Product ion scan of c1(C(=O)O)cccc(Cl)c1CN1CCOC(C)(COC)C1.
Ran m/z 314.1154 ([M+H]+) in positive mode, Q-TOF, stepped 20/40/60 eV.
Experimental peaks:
77.0390:7 89.0389:4 113.0159:3 114.0917:2 125.0159:3 166.9901:3 169.0059:57 194.0377:7 212.0482:4 242.0587:20 282.0898:3 314.1172:100
CCS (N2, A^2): 163.0
